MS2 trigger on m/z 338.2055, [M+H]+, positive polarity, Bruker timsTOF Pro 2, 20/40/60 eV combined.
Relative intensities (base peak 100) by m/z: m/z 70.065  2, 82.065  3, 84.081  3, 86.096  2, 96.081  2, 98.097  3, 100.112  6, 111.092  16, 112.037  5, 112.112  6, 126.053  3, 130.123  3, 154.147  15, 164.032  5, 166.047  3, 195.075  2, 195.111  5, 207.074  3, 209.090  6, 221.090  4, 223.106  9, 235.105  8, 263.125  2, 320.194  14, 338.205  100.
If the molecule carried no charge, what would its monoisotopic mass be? 337.1977. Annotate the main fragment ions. 320.194 C15H25F3N3O+, 154.147 C9H18N2+, 111.092 C6H11N2+. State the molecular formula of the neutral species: C15H26F3N3O2. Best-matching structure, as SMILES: CC(C)(O)CN1CCCN(C2CCN(CC(F)(F)F)C2=O)CC1.
